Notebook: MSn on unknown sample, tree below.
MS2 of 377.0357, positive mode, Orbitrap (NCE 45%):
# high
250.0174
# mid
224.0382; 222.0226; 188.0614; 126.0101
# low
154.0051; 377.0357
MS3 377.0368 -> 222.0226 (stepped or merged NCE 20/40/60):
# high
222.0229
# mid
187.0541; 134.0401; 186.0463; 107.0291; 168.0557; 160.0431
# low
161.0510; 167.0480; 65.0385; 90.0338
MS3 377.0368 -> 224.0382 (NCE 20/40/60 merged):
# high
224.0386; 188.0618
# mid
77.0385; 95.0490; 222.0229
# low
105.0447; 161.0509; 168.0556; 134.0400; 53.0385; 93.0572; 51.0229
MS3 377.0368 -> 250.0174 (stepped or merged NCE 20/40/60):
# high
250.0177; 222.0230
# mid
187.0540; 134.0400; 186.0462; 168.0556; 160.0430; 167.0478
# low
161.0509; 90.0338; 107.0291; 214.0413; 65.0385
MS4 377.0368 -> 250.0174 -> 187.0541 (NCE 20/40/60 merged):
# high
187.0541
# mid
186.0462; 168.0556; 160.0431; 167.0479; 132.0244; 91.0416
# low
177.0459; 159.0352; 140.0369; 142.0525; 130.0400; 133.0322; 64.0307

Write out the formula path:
C17H12Cl2FN4O+ -(C7H6ClNO)-> C10H6ClFN3+
C17H12Cl2FN4O+ -(C7H4ClNO)-> C10H8ClFN3+
C17H12Cl2FN4O+ -(C6H6ClN)-> C11H6ClFN3O+ -(CClO)-> C10H6FN3+
Name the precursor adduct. [M+H]+. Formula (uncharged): C17H11Cl2FN4O. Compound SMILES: O=C(Nc1ccccc1Cl)c1ccc(Nc2nc(Cl)ncc2F)cc1.
